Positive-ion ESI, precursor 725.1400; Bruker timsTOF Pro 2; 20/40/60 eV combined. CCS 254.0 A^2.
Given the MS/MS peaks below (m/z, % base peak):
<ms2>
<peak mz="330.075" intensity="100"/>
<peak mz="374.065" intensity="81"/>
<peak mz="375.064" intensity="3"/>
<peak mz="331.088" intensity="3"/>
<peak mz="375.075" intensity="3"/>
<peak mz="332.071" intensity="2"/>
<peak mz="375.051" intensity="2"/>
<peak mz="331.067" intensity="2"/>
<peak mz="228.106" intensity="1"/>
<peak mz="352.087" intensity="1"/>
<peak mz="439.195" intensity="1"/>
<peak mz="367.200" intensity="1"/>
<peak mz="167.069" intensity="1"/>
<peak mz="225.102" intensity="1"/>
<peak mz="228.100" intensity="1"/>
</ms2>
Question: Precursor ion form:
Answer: [2M+Na]+
Question: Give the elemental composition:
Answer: C14H16F3NO4S
Question: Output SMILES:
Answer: O=C(O)CS(=O)(=O)CCN1CCc2ccc(C(F)(F)F)cc2C1
